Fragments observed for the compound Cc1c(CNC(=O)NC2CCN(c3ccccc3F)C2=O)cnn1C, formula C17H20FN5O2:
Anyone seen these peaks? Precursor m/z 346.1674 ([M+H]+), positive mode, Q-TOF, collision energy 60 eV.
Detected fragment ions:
97.077 6 C5H9N2+
109.076 100 C6H9N2+
122.040 8 C7H5FN+
124.057 24 C7H7FN+
135.048 2 C8H6FN+
178.066 3 C10H9FNO+
Collision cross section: 179.6
